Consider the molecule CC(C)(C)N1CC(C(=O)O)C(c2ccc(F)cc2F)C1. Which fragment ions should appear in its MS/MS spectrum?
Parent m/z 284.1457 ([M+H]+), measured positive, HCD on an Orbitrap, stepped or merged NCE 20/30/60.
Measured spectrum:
m/z  intensity  Annotation
55.0177  66  C3H3O+
57.0698  188  C4H9+
127.0353  77  C7H5F2+
153.0510  123  C9H7F2+
156.0619  67  C8H8F2N+
165.0511  144  C10H7F2+
168.0621  83  C9H8F2N+
181.0461  100  C10H7F2O+
182.0777  268  C10H10F2N+
210.0726  694  C11H10F2NO+
228.0831  1000  C11H12F2NO2+
284.1460  536  C15H20F2NO2+
